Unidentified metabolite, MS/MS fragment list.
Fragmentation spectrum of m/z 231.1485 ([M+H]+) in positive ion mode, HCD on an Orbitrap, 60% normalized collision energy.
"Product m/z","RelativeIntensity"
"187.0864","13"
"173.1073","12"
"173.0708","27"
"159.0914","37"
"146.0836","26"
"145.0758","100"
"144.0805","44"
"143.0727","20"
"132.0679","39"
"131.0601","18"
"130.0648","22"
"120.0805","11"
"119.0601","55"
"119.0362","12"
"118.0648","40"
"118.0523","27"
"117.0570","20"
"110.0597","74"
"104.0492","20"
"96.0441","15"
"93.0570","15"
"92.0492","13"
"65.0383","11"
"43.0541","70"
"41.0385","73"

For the [M+H]+ case the neutral comes to 231.1485 - 1.0073 = 230.1412 Da.
A 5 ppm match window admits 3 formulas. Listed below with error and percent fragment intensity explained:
C9H18F4N2 +2.7 ppm, 9%
C14H18N2O -3.0 ppm, 100%
C7H15FN8 +3.7 ppm, 73%
The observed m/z 173.0708 matches C10H9N2O+, which is contained in C14H18N2O and absent from C7H15FN8.
The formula C14H18N2O best accounts for the observed fragments, at -3.0 ppm and RDBE 7.
Annotated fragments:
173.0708 C10H9N2O+, loss of C4H10
159.0914 C10H11N2+, loss of C4H8O
145.0758 C9H9N2+, loss of C5H10O
144.0805 C10H10N+, loss of C4H9NO
119.0601 C7H7N2+, loss of C7H12O
43.0541 C3H7+, loss of C11H12N2O
41.0385 C3H5+, loss of C11H14N2O
The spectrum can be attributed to ibudilast, C14H18N2O, CC(C)C(=O)c1c(C(C)C)nn2ccccc12.
